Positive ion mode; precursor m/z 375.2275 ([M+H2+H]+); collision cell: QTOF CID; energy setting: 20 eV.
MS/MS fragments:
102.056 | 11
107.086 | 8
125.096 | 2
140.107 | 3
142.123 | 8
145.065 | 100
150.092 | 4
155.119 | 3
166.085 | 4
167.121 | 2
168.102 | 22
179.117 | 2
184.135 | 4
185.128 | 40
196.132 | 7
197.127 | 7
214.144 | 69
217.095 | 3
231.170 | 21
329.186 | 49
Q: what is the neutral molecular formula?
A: C21H28N2O4
Q: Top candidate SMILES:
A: CCOC1CC(NC(=O)NCc2c(C)oc3ccccc23)C12CCOCC2
